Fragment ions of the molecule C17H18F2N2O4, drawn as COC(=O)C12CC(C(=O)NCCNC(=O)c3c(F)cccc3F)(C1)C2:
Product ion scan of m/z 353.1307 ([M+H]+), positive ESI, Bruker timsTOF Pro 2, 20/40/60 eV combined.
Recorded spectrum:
>30%: 141.0152,183.0735,184.0578,353.1314. 5-30%: 97.0653,113.0202,125.0603,153.0552,164.0712,195.1133,196.0975,335.1206.
CCS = 187.2
